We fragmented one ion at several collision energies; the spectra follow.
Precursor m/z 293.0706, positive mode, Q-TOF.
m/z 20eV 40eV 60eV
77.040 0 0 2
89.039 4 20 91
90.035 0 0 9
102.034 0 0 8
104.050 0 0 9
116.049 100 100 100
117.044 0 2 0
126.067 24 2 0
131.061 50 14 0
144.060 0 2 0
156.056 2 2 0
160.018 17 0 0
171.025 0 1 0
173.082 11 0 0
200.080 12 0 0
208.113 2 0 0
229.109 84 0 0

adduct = [M+H]+
formula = C12H12N4O3S
smiles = n1oc(CC)nc1NS(=O)(=O)Cc1ccc(C#N)cc1
